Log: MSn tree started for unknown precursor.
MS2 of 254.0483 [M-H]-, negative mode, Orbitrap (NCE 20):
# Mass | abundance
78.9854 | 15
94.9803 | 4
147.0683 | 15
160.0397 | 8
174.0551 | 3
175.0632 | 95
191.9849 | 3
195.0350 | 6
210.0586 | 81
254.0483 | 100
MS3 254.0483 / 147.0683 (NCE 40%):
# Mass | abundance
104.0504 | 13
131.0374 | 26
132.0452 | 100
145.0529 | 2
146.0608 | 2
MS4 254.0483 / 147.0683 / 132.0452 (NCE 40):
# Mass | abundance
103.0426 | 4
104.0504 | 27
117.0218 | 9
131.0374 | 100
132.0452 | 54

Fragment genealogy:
C11H12NO4S-, minus C2H3O3S gives C9H9NO-, minus CH3 gives C8H6NO-
Question: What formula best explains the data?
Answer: C11H13NO4S
Question: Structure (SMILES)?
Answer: CC1Cc2cc(C(=O)O)ccc2N1S(C)(=O)=O
